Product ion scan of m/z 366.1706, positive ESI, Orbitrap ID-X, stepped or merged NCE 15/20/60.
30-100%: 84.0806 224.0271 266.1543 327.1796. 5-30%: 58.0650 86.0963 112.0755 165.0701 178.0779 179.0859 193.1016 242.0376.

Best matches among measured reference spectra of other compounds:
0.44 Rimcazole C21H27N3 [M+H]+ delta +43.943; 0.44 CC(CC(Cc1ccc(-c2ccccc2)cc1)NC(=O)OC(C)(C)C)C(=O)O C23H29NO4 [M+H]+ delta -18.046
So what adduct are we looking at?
[M+H-H2O]+
Candidate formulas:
C22H25NO5 (+1.6 ppm), C12H23F2N7O5 (+2.6 ppm), C14H29N3O7S (+3.3 ppm), C17H26ClN5O3 (+3.8 ppm), C20H22FN5O2 (-4.9 ppm); 30 CHNOPSFCl formulas within 5 ppm
Deduce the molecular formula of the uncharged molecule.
C22H25NO5
Structure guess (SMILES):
CC(CC(Cc1ccc(-c2ccccc2)cc1)NC(=O)CCC(=O)O)C(=O)O
Q: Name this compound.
Sacubitrilat
